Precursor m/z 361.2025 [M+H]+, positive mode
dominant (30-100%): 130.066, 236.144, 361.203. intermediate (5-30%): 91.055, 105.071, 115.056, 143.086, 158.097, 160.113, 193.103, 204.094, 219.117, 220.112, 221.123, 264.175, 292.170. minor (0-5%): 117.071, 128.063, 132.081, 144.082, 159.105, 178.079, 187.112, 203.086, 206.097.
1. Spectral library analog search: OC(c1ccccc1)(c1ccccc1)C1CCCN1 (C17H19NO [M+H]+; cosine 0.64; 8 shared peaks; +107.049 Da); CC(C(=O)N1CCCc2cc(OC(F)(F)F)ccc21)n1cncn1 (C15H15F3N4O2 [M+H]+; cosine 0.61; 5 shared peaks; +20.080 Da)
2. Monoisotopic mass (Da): 360.1950
3. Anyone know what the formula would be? C22H24N4O
4. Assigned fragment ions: 292.170 C20H22NO+, 236.144 C17H18N+, 219.117 C17H15+, 160.113 C11H14N+, 130.066 C9H8N+
5. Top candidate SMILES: CC1C(c2ccccc2)c2ccccc2CCN1C(=O)C(C)n1cncn1
6. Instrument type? Bruker timsTOF Pro 2
7. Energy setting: stepped 20/40/60 eV
8. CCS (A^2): 185.4
